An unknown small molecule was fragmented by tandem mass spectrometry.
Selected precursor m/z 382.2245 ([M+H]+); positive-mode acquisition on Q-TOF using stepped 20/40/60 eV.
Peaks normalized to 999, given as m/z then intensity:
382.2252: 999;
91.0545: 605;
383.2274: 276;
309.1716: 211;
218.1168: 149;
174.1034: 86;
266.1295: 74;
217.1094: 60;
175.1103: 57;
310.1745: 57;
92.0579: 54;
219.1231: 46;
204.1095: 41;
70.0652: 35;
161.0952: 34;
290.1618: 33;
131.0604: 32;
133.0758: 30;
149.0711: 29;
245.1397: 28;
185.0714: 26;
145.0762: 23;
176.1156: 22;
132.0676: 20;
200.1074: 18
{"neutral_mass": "381.2165", "precursor_ion": "C21H28N5O2+", "fragments": "309.1716 C18H21N4O+; 266.1295 C16H16N3O+; 217.1094 C11H13N4O+; 174.1034 C10H12N3+; 91.0545 C7H7+", "diagnostic_ions": "91.0545 = benzyl/tropylium", "formula": "C21H27N5O2", "rdbe": "11", "smiles": "CN(C)C(=O)CN1CCN(c2ccnc(C(=O)NCc3ccccc3)c2)CC1"}
